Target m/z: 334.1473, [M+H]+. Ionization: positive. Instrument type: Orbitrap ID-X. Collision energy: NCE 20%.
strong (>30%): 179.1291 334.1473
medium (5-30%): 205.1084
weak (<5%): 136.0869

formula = C16H17F2N5O
smiles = Cc1ccc(N2CCN(C(=O)Nc3cc(F)cc(F)c3)CC2)nn1
name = N-(3,5-difluorophenyl)-4-(6-methylpyridazin-3-yl)piperazine-1-carboxamide
